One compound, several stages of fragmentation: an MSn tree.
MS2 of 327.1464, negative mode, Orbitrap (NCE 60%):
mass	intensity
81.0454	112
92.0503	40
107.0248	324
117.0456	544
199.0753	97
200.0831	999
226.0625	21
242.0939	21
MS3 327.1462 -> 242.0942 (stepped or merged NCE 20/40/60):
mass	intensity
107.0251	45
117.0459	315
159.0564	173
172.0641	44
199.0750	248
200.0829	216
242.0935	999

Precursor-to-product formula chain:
C17H19N4O3- -(C4H7NO)-> C13H12N3O2-
Which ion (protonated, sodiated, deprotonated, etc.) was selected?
[M-H]-
Formula:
C17H20N4O3
Which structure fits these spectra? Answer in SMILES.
Cc1cc(=O)nc(-c2ccc(NC(=O)CC3COCCN3)cc2)[nH]1
